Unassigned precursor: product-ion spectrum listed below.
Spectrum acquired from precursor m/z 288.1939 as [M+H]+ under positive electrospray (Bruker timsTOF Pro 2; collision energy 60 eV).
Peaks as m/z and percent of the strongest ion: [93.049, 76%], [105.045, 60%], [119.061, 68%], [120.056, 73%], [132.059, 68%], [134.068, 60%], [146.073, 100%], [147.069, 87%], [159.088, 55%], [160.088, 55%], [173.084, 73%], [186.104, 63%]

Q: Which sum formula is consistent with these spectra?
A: C14H21N7
Q: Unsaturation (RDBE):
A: 8
Q: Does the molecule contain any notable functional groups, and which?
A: tertiary amine; piperazine; pyrimidine
Q: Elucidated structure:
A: CN1CCN(c2ncnc3c2nnn3C2CC2)CC1(C)C
